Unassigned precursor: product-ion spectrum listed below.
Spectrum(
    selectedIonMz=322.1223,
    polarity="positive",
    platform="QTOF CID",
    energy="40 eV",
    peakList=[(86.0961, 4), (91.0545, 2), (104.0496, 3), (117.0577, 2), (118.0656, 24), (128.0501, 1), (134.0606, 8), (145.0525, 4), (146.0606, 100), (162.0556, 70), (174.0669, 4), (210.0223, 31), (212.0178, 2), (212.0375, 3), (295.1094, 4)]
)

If [M+H]+ is correct, the neutral compound is 322.1223 - 1.0073 = 321.1150 Da.
Of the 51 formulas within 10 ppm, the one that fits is C15H19N3O3S (+1.0 ppm, RDBE 8).
The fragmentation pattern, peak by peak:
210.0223 C9H8NO3S+, loss of C6H12N2
146.0606 C9H8NO+, loss of C6H12N2O2S
145.0525 C9H7NO+, loss of C6H13N2O2S
134.0606 C8H8NO+, loss of C7H12N2O2S
118.0656 C8H8N+, loss of C7H12N2O3S
Formula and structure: C15H19N3O3S; CC(C)(C)C(C#N)NS(=O)(=O)c1ccc2c(c1)CCC(=O)N2
